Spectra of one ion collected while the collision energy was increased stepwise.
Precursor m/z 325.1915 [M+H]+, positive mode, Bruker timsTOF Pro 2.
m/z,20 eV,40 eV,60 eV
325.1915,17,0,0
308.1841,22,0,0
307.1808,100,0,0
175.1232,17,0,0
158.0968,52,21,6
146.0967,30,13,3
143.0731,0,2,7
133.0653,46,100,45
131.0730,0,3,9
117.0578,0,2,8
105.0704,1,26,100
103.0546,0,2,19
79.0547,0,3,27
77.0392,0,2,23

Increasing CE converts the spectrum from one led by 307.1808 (C20H23N2O+) to one led by 105.0704 (C8H9+).
Q: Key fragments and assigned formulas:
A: 307.1808 C20H23N2O+, 175.1232 C11H15N2+, 158.0968 C11H12N+, 146.0967 C10H12N+, 133.0653 C9H9O+, 105.0704 C8H9+, 103.0546 C8H7+, 79.0547 C6H7+
Q: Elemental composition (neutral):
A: C20H24N2O2
Q: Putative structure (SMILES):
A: Cc1ccc(C(=O)N2CCC(O)(Cc3ccccn3)CC2)cc1C
